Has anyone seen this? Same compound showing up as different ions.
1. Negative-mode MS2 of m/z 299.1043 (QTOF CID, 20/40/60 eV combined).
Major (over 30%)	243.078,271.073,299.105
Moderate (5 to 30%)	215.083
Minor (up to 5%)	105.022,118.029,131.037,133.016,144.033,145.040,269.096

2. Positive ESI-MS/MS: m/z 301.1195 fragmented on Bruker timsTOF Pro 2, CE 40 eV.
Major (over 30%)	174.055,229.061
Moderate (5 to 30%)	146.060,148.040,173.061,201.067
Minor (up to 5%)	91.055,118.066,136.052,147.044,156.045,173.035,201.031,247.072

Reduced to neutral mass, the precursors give 300.1116 from 299.1043 as [M-H]-, 300.1122 from 301.1195 as [M+H]+.
1. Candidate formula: C16H16N2O4
2. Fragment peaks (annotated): from the [M+H]+ precursor, 229.061 C12H9N2O3+; 201.067 C11H9N2O2+; 173.035 C9H5N2O2+; 148.040 C8H6NO2+; 136.052 C8H8O2+
3. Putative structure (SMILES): O=C(OCC1CC1)c1cc(-c2ccc3c(c2)OCCO3)n[nH]1
